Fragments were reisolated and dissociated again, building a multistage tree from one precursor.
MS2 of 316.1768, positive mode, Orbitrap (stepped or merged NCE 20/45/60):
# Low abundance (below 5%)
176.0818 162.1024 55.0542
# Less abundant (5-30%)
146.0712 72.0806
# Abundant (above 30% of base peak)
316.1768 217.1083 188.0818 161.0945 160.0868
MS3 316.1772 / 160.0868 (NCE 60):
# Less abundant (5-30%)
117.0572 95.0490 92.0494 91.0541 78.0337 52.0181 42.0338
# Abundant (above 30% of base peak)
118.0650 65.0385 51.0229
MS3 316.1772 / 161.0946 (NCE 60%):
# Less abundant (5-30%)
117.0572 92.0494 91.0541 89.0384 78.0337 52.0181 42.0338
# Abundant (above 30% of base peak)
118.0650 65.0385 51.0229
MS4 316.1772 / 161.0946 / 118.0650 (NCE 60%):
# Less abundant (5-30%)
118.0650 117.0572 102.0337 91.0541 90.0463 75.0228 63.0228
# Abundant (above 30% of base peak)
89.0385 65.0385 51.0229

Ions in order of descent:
C16H22N5O2+, minus C7H12N2O2 gives C9H10N3+
C16H22N5O2+, minus C7H11N2O2 gives C9H11N3+, minus CH3N2 gives C8H8N+
adduct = [M+H]+
formula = C16H21N5O2
smiles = Cc1cc(C(=O)N2CC(=O)NCC2(C)C)c2c(C)nn(C)c2n1
